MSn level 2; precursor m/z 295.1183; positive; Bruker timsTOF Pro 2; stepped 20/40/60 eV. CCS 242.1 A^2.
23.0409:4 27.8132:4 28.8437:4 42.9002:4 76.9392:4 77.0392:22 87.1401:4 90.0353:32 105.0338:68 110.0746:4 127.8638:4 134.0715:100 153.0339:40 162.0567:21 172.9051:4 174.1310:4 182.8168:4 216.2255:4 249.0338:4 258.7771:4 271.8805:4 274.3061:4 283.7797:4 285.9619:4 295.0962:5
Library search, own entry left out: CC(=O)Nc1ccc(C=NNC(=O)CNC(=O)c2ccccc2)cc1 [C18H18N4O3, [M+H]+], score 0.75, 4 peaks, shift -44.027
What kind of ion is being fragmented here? [M+H]+
Neutral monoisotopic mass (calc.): 294.1117
Identify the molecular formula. C16H14N4O2
Which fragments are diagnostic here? 105.0338 = benzoyl, 77.0392 = phenyl
Annotation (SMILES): O=C(CNC(=O)c1ccccc1)Nc1cccc2[nH]ncc12
